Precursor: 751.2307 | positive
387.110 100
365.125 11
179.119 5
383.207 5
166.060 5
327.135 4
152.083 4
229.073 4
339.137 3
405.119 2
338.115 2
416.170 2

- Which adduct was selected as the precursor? [2M+Na]+
- MolecularFormula: C16H20N4O4S
- Proposed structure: CCCn1c(O)nnc1SC(C)C(=O)Nc1ccc2c(c1)OCCO2
- Instrument: Bruker timsTOF Pro 2
- Which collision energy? stepped 20/40/60 eV
- Collision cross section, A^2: 258.3
